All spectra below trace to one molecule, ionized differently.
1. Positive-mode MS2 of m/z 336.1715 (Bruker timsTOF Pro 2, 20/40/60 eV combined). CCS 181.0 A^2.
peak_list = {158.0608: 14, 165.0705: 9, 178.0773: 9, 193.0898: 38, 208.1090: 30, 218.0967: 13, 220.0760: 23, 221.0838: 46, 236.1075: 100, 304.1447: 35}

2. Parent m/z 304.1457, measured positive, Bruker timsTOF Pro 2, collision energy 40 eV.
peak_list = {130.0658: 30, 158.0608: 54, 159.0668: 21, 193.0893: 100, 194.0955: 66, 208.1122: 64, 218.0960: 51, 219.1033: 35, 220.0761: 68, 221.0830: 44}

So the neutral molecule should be 335.1642 from 336.1715 as [M+H]+, 335.1646 from 304.1457 as [M+H-CH3OH]+.
Formula	C20H21N3O2
Fragments	from the [M+H]+ precursor, 304.1447 C19H18N3O+, 236.1075 C16H14NO+, 221.0838 C15H11NO+, 220.0760 C15H10NO+, 193.0898 C14H11N+
Name	2-methoxy-2-phenyl-N-{3-[(1H-pyrazol-1-yl)methyl]phenyl}propanamide
Smiles	COC(C)(C(=O)Nc1cccc(Cn2cccn2)c1)c1ccccc1
